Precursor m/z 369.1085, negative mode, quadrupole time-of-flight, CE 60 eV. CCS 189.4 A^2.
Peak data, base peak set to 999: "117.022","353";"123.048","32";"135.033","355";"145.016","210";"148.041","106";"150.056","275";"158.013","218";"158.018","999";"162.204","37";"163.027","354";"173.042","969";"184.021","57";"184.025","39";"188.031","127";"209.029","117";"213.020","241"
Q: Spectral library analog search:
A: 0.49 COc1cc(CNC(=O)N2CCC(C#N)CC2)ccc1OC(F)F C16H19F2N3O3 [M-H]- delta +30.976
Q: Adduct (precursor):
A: [M+HCOO]-
Q: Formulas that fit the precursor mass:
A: C13H16F4N2O3 (+1.8 ppm), C10H18ClFN6O3 (-3.1 ppm), C18H22ClFS (-3.6 ppm), C17H19F2O2P (+3.8 ppm), C17H21ClO4 (-7.8 ppm); 62 CHNOPSFCl formulas within 10 ppm
Q: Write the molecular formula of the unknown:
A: C13H16F4N2O3
Q: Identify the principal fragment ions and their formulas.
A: 184.021 C8H4F2NO2-, 173.042 C8H7F2O2-, 158.018 C7H4F2O2-, 150.056 C8H8NO2-, 148.041 C8H6NO2-
Q: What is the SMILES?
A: C(F)(F)CN(C)C(=O)NCc1ccc(OC(F)F)c(OC)c1
Q: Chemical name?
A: 3-(2,2-difluoroethyl)-1-{[4-(difluoromethoxy)-3-methoxyphenyl]methyl}-3-methylurea
